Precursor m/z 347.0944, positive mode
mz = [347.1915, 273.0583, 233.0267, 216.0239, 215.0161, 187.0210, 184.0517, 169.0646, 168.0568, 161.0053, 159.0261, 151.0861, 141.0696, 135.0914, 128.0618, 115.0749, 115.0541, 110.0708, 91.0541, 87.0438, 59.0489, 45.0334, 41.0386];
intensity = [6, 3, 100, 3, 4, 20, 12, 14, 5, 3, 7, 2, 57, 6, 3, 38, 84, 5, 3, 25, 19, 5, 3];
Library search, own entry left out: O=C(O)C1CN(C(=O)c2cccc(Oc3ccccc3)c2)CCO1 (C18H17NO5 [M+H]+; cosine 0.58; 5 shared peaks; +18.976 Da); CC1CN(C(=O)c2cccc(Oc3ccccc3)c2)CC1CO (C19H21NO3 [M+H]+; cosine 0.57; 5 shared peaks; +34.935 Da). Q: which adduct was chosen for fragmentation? [M+H]+. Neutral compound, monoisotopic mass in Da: 346.0875. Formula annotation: C18H18O5S. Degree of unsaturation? 10. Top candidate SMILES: C(C)(C)(Oc1cccc2c1S(=O)(=O)c1ccccc1-2)C(=O)OCC. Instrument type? Orbitrap ID-X, MSn scans merged into one pseudo-MS2. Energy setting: merged NCE 15/20/40/60.
